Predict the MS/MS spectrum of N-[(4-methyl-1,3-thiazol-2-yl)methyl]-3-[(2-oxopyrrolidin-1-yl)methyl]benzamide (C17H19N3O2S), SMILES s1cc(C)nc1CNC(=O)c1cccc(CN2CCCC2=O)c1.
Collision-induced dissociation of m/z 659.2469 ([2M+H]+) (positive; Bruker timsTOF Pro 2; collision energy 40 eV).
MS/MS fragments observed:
intense (>30%): [330.1274 [C17H20N3O2S+]]
moderate (5-30%): [202.0870 [C12H12NO2+],112.0220 [C5H6NS+]]
Collision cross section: 230.7
